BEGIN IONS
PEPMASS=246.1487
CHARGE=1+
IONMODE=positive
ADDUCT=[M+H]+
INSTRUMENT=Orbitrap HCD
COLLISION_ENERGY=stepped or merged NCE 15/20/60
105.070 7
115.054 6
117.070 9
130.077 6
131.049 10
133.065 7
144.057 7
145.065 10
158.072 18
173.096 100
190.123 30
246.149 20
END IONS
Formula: C15H19NO2
Class: Coumarans
Smiles: C1Cc2c(cccc2C2CC2CNC(=O)CC)O1
Name: Tasimelteon
